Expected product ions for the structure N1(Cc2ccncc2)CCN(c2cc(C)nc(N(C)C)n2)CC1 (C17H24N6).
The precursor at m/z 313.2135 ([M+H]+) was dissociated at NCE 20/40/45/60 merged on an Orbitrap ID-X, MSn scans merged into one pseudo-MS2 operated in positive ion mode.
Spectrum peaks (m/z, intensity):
<mzs>44.0494 52.0181 65.0384 66.0337 71.0602 79.0289 80.0367 83.0602 92.0493 95.0602 106.0650 109.0759 135.0916 136.0868 163.0977 165.1133 166.1212 179.1290 205.1446 313.2135</mzs>
<intensities>0.02 0.04 0.08 0.05 0.12 0.09 0.18 0.02 0.10 0.32 0.03 0.03 0.05 0.18 0.03 0.04 0.03 1.00 0.13 0.65</intensities>
